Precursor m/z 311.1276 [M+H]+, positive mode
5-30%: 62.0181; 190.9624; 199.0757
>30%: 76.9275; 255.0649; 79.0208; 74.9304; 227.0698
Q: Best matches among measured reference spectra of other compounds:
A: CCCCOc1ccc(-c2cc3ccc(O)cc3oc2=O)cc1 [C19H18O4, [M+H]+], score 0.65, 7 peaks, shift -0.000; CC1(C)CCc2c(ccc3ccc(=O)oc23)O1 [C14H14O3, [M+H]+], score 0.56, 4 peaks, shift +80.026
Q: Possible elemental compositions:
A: C19H18O4 (-0.6 ppm), C10H20FN4O4P (-1.0 ppm), C13H19N4O3P (+2.7 ppm), C10H12F2N10 (-3.6 ppm); 25 CHNOPSFCl formulas within 5 ppm
Q: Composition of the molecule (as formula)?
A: C19H18O4
Q: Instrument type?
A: Orbitrap ID-X
Q: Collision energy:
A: NCE 60%
